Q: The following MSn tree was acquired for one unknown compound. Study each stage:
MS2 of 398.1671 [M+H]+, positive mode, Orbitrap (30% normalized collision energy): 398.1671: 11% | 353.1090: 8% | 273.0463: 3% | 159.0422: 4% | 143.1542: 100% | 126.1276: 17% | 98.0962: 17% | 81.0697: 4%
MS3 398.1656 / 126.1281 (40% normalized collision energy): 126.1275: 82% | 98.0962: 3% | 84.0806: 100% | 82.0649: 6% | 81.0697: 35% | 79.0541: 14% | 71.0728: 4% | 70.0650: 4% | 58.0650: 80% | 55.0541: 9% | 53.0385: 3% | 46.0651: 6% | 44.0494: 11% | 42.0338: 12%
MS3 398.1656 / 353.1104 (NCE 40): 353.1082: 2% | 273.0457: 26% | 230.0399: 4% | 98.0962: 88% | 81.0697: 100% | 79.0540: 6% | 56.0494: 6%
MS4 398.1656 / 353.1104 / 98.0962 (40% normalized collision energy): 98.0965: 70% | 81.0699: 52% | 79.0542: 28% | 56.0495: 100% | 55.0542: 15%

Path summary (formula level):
C17H22F6N3O+, minus C9H6F6N2O gives C8H16N+
C17H22F6N3O+, minus C2H7N gives C15H15F6N2O+, minus C9H3F6NO gives C6H12N+
Formula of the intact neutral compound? C17H21F6N3O. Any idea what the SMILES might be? CN(C)C1CCCCC1NC(=O)Nc1cc(C(F)(F)F)cc(C(F)(F)F)c1.
